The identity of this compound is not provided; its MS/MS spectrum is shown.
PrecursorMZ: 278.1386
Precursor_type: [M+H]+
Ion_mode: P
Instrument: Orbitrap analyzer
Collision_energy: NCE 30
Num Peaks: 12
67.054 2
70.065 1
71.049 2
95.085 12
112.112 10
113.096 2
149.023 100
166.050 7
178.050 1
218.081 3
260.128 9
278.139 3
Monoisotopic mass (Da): 277.1314
Give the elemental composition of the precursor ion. C15H20NO4+
Annotate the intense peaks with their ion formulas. 260.128 C15H18NO3+, 166.050 C8H8NO3+, 149.023 C8H5O3+, 112.112 C7H14N+, 95.085 C7H11+
Composition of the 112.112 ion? C7H14N+
Determine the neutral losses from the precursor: H2O (water) to 260.128
Molecular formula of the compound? C15H19NO4
Index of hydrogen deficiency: 7
Does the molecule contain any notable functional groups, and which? carboxylic acid, amide, alcohol, benzene ring, pyrrolidine
Structure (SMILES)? O=C(O)c1ccc(C(=O)N2CCCC2CCCO)cc1
